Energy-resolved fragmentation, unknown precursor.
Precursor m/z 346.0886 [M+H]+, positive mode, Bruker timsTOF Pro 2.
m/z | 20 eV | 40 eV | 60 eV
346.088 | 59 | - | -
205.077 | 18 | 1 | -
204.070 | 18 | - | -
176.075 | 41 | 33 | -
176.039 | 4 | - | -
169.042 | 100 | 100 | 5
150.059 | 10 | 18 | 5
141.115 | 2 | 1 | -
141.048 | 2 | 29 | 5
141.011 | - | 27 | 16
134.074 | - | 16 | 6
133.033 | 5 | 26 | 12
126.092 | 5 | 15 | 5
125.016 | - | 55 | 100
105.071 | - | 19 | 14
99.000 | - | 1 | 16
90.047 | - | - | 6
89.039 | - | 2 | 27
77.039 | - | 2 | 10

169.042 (C9H10ClO+) rules the low-energy spectrum, and 125.016 (C7H6Cl+) rules the high-energy one.
- Which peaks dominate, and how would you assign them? 204.070 C8H14NO3S+; 176.075 C7H14NO2S+; 169.042 C9H10ClO+; 150.059 C5H12NO2S+; 141.048 C8H10Cl+; 141.011 C7H6ClO+; 133.033 C5H9O2S+; 126.092 C7H12NO+
- Assigned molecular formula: C15H20ClNO4S
- SMILES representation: Cc1cc(Cl)ccc1OC(C)C(=O)NC1CCS(=O)(=O)CC1
